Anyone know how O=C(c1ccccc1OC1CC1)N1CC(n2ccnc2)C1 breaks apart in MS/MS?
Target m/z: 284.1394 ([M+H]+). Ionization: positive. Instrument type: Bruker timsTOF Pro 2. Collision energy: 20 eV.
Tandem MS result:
{"mzs": [117.0711, 133.0297, 133.0659, 161.0606, 164.1193, 284.1399], "intensities": [3, 10, 14, 100, 4, 48], "ann": ["C9H9+", "C8H5O2+", "C9H9O+", "C10H9O2+", "", "C16H18N3O2+"]}
Ion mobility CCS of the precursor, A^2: 166.6
